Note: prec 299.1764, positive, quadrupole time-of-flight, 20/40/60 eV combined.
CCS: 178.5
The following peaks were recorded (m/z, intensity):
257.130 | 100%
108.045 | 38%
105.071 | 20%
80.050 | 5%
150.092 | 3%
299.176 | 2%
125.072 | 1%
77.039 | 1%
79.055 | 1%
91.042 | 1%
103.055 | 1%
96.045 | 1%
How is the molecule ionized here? [M+H]+
Molecular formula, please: C18H22N2O2
Structure, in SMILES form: Cc1ccc(CC(=O)NCc2ccc(OC(C)C)nc2)cc1
